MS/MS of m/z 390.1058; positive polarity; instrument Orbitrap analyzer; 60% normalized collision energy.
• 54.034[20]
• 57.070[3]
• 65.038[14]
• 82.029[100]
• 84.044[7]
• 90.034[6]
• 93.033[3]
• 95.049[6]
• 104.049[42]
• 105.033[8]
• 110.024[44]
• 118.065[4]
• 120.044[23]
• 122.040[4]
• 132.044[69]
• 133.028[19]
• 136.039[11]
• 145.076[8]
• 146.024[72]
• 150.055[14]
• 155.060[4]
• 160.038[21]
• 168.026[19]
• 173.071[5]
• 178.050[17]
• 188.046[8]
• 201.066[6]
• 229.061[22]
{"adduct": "[M+H]+", "candidate_formulas": "C16H19Cl2F2N5 (-0.1 ppm), C19H14F3N3O3 (-0.5 ppm), C13H22ClF2N3O4S (-0.6 ppm); 73 CHNOPSFCl formulas within 5 ppm", "formula": "C19H14F3N3O3", "fragments": "146.024 C8H4NO2+, 132.044 C8H6NO+, 110.024 C5H4NO2+, 104.049 C7H6N+, 82.029 C4H4NO+", "rdbe": "13", "groups": "amide, benzene ring, trifluoromethyl", "smiles": "Cc1cc(C(=O)Nc2cccc(C(=O)Nc3cccc(C(F)(F)F)c3)c2)on1"}
